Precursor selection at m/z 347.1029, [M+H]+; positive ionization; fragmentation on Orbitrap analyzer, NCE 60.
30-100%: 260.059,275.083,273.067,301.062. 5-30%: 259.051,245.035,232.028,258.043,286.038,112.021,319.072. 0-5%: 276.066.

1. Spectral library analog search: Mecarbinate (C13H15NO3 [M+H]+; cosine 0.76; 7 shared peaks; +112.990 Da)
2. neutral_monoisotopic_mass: 346.0963
3. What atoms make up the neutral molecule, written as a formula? C15H17F3N2O2S
4. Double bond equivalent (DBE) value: 7
5. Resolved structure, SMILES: CCOC(=O)c1sc2nc(C(C)(C)C)cc(C(F)(F)F)c2c1N
